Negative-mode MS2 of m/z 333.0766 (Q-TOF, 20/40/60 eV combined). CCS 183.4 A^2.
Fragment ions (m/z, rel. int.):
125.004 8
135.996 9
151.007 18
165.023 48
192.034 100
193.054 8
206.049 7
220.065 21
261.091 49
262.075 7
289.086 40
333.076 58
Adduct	[M-H]-
Candidate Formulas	C15H15ClN4O3 (+1.8 ppm), C13H20ClN2O4P (-3.1 ppm), C10H21ClF2N4S2 (-7.6 ppm); 99 CHNOPSFCl formulas within 10 ppm
Formula	C15H15ClN4O3
Smiles	C(=O)(c1nn(-c2cccc(Cl)c2)nc1C)N(CC(=O)O)C1CC1
